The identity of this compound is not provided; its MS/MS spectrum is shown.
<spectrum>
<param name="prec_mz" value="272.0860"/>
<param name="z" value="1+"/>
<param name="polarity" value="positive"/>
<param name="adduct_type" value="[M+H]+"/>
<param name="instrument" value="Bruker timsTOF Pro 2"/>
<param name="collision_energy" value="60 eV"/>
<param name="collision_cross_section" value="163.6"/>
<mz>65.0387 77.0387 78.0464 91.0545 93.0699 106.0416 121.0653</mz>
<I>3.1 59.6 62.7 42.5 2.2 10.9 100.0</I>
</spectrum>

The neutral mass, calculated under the [M+H]+ assumption, is 272.0860 - 1.0073 = 271.0787 Da.
At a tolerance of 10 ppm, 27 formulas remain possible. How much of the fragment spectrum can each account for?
C9H8F3N7 -2.2 ppm, 100%
C14H13N3OS +2.9 ppm, 100%
C10H13N3O6 -6.3 ppm, 100%
C6H9F4N7O -6.4 ppm, 100%
Both C14H13N3OS and C9H8F3N7 account for the product ions equally. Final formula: C14H13N3OS (+2.9 ppm, RDBE 10).
The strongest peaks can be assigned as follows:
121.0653 C8H9O+, loss of C6H5N3S; methoxybenzyl
91.0545 C7H7+, loss of C7H7N3OS; benzyl/tropylium
78.0464 C6H6+, loss of C8H8N3OS
77.0387 C6H5+, loss of C8H9N3OS; phenyl
65.0387 C5H5+, loss of C9H9N3OS
Formula C14H13N3OS - structure COc1ccc(CNc2ncnc3ccsc23)cc1.
